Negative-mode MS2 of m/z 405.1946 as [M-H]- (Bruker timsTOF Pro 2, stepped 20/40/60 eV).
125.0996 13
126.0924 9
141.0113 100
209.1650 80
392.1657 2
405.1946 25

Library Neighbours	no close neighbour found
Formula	C22H31ClN2O3
Precursor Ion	C22H30ClN2O3-
Fragments	209.1650 C12H21N2O-, 141.0113 C7H6ClO-, 126.0924 C7H12NO-
Smiles	Cc1cc(Cl)ccc1OC(C)C(=O)N1CCC(NC(=O)C2CCCCC2)CC1
